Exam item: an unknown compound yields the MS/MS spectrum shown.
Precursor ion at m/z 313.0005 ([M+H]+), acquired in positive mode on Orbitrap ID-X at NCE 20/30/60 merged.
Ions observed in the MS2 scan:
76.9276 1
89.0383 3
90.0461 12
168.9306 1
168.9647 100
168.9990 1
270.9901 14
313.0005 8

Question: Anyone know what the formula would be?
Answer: C12H13BrN2OS
Question: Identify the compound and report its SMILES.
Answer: CC(=O)N1CCN=C1SCc1ccc(Br)cc1
